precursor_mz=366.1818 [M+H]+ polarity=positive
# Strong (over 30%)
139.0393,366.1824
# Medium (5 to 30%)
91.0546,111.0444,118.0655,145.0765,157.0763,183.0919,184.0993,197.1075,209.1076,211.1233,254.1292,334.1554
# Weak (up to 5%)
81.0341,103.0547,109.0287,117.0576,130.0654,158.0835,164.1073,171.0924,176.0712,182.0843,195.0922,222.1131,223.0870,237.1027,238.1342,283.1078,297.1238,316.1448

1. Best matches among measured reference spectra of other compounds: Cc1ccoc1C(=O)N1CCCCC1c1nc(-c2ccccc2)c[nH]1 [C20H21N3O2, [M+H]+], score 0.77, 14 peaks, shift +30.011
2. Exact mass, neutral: 365.1739
3. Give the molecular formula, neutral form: C21H23N3O3
4. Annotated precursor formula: C21H24N3O3+
5. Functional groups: amide, methoxy, benzene ring, piperidine, furan, imidazole
6. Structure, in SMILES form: COCc1ccc(C(=O)N2CCCCC2c2nc(-c3ccccc3)c[nH]2)o1
7. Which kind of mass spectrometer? Bruker timsTOF Pro 2
8. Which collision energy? stepped 20/40/60 eV
9. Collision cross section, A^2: 193.4
